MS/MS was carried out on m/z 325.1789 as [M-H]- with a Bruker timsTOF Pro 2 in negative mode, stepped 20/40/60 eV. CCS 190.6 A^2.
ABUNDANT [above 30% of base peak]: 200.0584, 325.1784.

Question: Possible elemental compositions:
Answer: C17H22N6O (+2.0 ppm), C22H24F2 (+4.8 ppm), C14H28F2N2O2S (+6.8 ppm); 33 CHNOPSFCl formulas within 10 ppm
Question: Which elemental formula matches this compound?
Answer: C17H22N6O
Question: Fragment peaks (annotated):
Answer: 200.0584 C9H6N5O-
Question: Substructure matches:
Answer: urea, pyridine
Question: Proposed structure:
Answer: O=C(NCc1nnc(-c2ccncc2)[nH]1)N1CC2(CCCCC2)C1
